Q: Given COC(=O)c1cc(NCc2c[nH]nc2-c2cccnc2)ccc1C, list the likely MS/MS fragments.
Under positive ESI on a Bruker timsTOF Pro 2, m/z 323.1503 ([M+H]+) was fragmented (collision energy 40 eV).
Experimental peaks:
high [30-100%] at m/z 158.0717 [C9H8N3+] 219.0920 221.0952 236.1184.
mid [5-30%] at m/z 106.0655 [C7H8N+] 118.0529 130.0654 [C9H8N+] 131.0616 134.0606 [C8H8NO+] 209.1071 248.1092 263.1294 [C16H15N4+] 291.1247 [C17H15N4O+].
low [0-5%] at m/z 235.1137 246.1027 [C16H12N3+] 247.1041.
Collision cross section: 172.3
